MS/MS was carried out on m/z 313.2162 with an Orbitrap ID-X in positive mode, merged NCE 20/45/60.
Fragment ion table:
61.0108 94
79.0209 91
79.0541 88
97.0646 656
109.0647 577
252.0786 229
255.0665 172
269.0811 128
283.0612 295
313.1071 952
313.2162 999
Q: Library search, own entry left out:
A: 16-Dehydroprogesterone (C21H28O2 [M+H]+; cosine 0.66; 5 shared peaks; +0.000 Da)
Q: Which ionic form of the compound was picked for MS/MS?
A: [M+H]+
Q: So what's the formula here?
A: C21H28O2
Q: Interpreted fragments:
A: 109.0647 C7H9O+, 97.0646 C6H9O+, 79.0541 C6H7+
Q: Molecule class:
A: Lipids and lipid-like molecules > Steroids and steroid derivatives
Q: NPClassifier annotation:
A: Terpenoids / Steroids / Pregnane steroids
Q: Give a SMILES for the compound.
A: CC=C1C(=O)CC2C3CCC4=CC(=O)CCC4(C)C3CCC12C
Q: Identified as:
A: Z-Guggulsterone
